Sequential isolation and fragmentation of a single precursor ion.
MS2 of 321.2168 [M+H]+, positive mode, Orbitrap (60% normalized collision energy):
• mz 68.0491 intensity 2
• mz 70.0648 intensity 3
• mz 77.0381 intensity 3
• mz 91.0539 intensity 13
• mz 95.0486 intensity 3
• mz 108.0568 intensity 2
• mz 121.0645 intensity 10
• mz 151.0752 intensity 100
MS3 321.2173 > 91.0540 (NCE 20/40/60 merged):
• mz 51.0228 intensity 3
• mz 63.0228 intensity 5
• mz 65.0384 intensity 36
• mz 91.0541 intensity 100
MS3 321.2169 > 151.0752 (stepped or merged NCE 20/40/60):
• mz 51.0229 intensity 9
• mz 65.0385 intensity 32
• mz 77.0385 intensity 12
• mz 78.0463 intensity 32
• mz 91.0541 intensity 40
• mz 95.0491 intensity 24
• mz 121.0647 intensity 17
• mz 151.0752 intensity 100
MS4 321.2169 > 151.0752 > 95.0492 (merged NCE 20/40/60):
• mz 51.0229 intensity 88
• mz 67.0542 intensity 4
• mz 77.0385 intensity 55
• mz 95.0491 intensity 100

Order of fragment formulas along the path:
C18H29N2O3+ -(C11H22N2O3)-> C7H7+
C18H29N2O3+ -(C9H18N2O)-> C9H11O2+ -(C3H4O)-> C6H7O+
formula: C18H28N2O3
name: N-tert-butyl-1-[(3,5-dimethoxyphenyl)methyl]pyrrolidine-3-carboxamide
smiles: COc1cc(CN2CCC(C(=O)NC(C)(C)C)C2)cc(OC)c1
